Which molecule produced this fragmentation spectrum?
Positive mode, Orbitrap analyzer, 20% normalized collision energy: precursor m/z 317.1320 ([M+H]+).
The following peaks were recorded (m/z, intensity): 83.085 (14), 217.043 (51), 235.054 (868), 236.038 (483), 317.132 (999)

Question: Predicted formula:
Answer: C17H20N2O2S
Question: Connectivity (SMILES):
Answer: COc1ccccc1-c1nc(C(=O)NC2CCCCC2)cs1
